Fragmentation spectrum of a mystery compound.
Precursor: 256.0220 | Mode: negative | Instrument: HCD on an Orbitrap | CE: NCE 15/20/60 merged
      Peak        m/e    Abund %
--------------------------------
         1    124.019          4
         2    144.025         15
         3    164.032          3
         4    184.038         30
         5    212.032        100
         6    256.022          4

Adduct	[M-H]-
Formula	C11H6F3NO3
Smiles	FC(F)(F)c1cccc(-c2ocnc2C(=O)O)c1
